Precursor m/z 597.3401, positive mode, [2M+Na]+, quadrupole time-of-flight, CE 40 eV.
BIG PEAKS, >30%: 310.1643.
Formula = C15H21N5O
Precursor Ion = C30H42N10NaO2+
